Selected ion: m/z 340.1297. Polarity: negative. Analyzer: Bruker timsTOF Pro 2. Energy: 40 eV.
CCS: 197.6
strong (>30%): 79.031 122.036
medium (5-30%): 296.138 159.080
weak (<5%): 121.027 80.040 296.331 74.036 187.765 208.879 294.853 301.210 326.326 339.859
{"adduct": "[M-H]-", "formula": "C18H19N3O4", "smiles": "COc1ccc(C2(NC(=O)c3cnc(C(=O)O)cn3)CCCC2)cc1"}
